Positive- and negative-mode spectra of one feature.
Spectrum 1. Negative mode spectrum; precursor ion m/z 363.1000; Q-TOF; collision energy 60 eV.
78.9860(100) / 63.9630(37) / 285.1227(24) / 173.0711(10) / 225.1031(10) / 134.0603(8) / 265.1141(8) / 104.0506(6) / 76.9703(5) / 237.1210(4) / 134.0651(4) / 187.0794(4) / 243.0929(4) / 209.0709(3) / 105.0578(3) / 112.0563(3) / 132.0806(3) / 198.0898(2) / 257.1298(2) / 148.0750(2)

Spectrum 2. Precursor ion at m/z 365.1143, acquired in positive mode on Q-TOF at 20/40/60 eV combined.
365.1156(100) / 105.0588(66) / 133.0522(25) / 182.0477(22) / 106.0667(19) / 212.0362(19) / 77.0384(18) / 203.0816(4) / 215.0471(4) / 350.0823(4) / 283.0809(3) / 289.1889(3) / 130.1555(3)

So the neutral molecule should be 364.1073 from 363.1000 as [M-H]-; 364.1070 from 365.1143 as [M+H]+.
Write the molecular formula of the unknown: C15H19F3N2O3S
Fragment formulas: from the [M+H]+ precursor, 133.0522 C8H7NO+, 77.0384 C6H5+
Can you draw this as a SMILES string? FC(F)(F)C1CCN(C(=O)c2ccc(C)c(NS(C)(=O)=O)c2)CC1
